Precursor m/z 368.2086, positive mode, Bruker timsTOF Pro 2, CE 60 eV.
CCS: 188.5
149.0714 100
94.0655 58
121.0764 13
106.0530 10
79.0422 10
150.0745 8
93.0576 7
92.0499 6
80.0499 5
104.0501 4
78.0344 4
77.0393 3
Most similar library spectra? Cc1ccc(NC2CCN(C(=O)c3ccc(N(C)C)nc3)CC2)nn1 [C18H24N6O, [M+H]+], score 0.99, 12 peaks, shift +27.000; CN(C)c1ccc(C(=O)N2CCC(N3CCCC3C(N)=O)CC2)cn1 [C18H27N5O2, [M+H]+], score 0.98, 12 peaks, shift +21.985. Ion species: [M+H]+. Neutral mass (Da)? 367.2008. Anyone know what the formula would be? C20H25N5O2. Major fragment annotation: 149.0714 C8H9N2O+, 121.0764 C7H9N2+, 106.0530 C6H6N2+, 94.0655 C6H8N+, 79.0422 C5H5N+. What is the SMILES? Cc1ccnc(NC(=O)C2CCN(C(=O)c3ccc(N(C)C)nc3)CC2)c1.
